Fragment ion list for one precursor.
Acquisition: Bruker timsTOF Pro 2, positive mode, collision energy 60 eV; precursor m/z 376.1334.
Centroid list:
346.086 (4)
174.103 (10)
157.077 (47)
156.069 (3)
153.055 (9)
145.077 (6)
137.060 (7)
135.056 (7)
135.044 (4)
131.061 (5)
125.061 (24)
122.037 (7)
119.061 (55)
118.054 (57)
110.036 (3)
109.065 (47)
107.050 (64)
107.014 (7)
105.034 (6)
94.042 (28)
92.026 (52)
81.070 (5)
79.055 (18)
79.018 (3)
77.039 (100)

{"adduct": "[M+H]+", "formula": "C18H21N3O4S", "smiles": "COc1ccc(OC)c(S(=O)(=O)NCCCn2cnc3ccccc32)c1"}
